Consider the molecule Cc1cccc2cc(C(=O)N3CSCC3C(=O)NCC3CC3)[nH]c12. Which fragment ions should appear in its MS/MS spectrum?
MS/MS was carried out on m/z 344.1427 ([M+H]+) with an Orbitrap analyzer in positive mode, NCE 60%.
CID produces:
mz,intensity,formula
158.060,999,C10H8NO+
103.054,205,
130.065,190,C9H8N+
148.076,41,
145.052,24,C9H7NO+
